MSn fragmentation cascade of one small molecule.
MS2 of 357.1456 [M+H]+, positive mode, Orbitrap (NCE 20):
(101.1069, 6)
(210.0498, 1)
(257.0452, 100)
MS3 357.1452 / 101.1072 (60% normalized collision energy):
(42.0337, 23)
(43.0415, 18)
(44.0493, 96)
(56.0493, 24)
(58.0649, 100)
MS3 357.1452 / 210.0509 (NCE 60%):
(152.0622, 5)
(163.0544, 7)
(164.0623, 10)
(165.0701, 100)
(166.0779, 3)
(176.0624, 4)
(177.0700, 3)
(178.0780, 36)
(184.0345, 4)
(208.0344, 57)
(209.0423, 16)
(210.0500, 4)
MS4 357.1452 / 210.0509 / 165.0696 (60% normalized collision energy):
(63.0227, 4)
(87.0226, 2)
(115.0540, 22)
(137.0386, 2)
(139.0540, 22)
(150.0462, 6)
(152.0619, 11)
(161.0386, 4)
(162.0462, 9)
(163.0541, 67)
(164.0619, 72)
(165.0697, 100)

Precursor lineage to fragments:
C20H25N2S2+, minus C15H12S2 gives C5H13N2+
C20H25N2S2+, minus C6H15N2S gives C14H10S+, minus CHS gives C13H9+
formula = C20H24N2S2
smiles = CSc1ccc2c(c1)C(N1CCN(C)CC1)Cc1ccccc1S2
